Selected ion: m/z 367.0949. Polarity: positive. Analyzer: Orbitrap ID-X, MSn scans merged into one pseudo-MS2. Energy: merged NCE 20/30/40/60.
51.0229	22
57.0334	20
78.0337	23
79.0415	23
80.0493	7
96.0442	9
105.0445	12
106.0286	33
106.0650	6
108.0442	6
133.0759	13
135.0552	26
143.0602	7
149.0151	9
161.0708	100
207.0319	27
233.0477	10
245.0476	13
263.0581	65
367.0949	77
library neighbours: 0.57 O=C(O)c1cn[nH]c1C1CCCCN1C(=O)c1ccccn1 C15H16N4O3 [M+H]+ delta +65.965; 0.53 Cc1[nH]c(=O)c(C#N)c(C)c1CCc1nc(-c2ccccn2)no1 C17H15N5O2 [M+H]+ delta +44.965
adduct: [M+H]+
formula: C19H15ClN4O2
smiles: O=C(c1cccnc1)N1CC(n2nc(-c3ccc(Cl)cc3)ccc2=O)C1
